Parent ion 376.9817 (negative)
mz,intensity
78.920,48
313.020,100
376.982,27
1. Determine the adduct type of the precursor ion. [M-H]-
2. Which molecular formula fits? C12H15BrN2O5S
3. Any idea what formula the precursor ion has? C12H14BrN2O5S-
4. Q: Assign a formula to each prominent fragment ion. 78.920 Br-
5. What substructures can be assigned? ester; amide; sulfonamide; benzene ring; aryl bromide
6. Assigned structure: CCOC(=O)c1ccc(S(=O)(=O)NC(C)C(N)=O)c(Br)c1
7. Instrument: Bruker timsTOF Pro 2
8. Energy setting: 20 eV
9. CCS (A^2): 176.7
